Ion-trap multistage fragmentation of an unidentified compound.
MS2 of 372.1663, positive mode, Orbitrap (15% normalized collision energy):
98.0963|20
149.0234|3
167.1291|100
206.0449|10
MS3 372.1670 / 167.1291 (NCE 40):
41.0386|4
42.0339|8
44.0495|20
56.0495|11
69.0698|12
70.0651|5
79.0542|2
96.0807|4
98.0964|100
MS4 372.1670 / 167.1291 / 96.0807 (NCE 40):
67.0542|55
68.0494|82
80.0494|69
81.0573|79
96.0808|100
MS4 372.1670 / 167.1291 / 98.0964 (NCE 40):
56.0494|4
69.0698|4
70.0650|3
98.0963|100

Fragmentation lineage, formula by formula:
C18H22N5O4+, minus C10H7NO4 gives C8H15N4+, minus C2H5N3 gives C6H10N+
C18H22N5O4+, minus C10H7NO4 gives C8H15N4+, minus C2H3N3 gives C6H12N+
- Ion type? [M+H]+
- Suggest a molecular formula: C18H21N5O4
- Top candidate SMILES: O=C(NCC(=O)N1CCC(Cn2ccnn2)CC1)c1ccc2c(c1)OCO2
